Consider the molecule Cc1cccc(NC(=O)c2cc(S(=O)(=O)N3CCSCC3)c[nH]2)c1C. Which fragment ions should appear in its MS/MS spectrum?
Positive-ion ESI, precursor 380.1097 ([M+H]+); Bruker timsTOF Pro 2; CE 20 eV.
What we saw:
102.038[3] C4H8NS+, 104.053[13] C4H10NS+, 121.089[7] C8H11N+, 166.000[45] C4H8NO2S2+, 197.108[8] C13H13N2+, 213.103[27] C13H13N2O+, 233.042[10], 259.021[8], 277.065[100] C13H13N2O3S+, 316.149[4], 380.110[49] C17H22N3O3S2+
